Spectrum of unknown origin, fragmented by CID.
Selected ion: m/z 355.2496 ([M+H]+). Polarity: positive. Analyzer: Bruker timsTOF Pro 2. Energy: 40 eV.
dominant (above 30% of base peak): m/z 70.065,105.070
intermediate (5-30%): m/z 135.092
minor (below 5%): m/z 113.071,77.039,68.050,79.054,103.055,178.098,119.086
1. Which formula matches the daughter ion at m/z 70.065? C4H8N+
2. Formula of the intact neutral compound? C21H30N4O
3. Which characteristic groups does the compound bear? urea; benzene ring; pyrrolidine; pyrazole
4. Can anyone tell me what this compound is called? N-[3-methyl-1-(2-methylphenyl)butyl]-2-(1-methyl-1H-pyrazol-4-yl)pyrrolidine-1-carboxamide
5. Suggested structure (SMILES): Cc1ccccc1C(CC(C)C)NC(=O)N1CCCC1c1cnn(C)c1
